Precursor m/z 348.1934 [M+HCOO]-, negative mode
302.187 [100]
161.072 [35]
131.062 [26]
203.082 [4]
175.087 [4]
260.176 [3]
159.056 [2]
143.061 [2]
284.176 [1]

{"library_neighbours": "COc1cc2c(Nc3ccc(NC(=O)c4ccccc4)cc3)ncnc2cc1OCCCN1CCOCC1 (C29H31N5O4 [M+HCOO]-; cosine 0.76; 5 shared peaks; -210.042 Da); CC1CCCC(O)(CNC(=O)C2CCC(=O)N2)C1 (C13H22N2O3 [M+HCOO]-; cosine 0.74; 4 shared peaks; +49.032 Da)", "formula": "C17H25N3O2", "groups": "amide, aniline nitrogen, benzene ring, piperidine", "smiles": "C(=O)(CNc1cc(C)ccc1NC(C)=O)N1CCC(C)CC1", "instrument": "Bruker timsTOF Pro 2", "collision_energy": "stepped 20/40/60 eV", "ccs": "181.0"}
